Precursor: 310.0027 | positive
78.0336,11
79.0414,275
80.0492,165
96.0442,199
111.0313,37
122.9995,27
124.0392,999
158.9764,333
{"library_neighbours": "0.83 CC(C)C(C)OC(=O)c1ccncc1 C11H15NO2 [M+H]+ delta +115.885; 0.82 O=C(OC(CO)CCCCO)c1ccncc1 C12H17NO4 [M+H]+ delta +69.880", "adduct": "[M+H]+", "candidate_formulas": "C9H8FNO8S (-0.1 ppm), C12H5ClFN3O4 (+0.5 ppm), C12H11Cl2F2NS (-1.0 ppm), C14H9Cl2NO3 (-1.7 ppm), C12H7NO7S (+3.6 ppm); 34 CHNOPSFCl formulas within 5 ppm", "formula": "C14H9Cl2NO3", "groups": "ester, ketone, benzene ring, pyridine, aryl chloride", "smiles": "O=C(COC(=O)c1ccncc1)c1ccc(Cl)c(Cl)c1", "instrument": "Orbitrap ID-X", "collision_energy": "NCE 60%"}
